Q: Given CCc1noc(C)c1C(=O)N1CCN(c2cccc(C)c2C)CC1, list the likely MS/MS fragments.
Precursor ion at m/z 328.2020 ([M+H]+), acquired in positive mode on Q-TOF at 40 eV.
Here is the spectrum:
strong (>30%): 138.055 [C7H8NO2+] 96.044 [C5H6NO+] 68.013 [C3H2NO+]
medium (5-30%): 191.155 [C12H19N2+] 148.113 [C10H14N+]
weak (<5%): 179.082 [C9H11N2O2+] 82.029 [C4H4NO+]
